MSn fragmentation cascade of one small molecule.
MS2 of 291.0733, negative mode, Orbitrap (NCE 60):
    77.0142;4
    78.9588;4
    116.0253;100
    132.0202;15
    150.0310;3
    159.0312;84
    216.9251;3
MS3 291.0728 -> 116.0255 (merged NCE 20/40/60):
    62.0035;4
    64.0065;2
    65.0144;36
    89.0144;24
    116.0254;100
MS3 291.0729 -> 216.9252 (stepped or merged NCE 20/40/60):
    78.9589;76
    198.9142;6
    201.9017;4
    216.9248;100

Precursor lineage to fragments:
C12H11N4O5- -(C6H9NO5)-> C6H2N3-
What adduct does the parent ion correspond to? [M-H]-
Give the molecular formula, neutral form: C12H12N4O5
What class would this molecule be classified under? Pyrrolopyrimidine nucleosides and nucleotides
Write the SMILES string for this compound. N#Cc1cn(C2OC(CO)C(O)C2O)c2nc[nH]c(=O)c12
Chemical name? Jaspamycin
